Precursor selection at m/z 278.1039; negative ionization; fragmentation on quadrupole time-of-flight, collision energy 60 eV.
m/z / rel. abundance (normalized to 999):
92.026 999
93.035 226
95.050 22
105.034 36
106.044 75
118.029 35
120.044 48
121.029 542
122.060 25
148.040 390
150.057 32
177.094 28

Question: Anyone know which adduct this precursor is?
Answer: [M-H]-
Question: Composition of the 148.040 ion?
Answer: C8H6NO2-
Question: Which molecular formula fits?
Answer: C14H17NO5
Question: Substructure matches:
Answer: carboxylic acid; amide; benzene ring
Question: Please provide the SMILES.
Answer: O=C(O)CNC(=O)c1cccc(OCC2CCCO2)c1
